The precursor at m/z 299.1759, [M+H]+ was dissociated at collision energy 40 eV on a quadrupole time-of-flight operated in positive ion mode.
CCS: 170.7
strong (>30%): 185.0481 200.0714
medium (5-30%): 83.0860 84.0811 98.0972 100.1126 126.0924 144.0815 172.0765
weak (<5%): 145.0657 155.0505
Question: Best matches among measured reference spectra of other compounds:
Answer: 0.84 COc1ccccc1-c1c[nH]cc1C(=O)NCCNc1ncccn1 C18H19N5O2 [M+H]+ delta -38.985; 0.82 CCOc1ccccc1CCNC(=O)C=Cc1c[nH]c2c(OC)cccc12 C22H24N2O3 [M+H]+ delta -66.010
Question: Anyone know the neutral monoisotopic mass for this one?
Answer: 298.1681
Question: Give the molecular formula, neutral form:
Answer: C18H22N2O2
Question: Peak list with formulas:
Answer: 200.0714 C12H10NO2+, 185.0481 C11H7NO2+, 172.0765 C11H10NO+
Question: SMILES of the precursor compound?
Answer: COc1ccccc1-c1c[nH]cc1C(=O)N1CCCC(C)C1
